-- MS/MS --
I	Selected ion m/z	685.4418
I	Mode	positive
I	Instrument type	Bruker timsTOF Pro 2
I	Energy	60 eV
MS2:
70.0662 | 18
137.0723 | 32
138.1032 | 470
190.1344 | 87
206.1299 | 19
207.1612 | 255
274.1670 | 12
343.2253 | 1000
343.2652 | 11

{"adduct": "[2M+H]+", "formula": "C18H26N6O", "precursor_ion": "C36H53N12O2+", "groups": "amide, pyrrolidine, pyrazole", "smiles": "Cc1n[nH]c(C)c1CC(=O)N1CCCC1c1nnc2n1CCCCC2"}
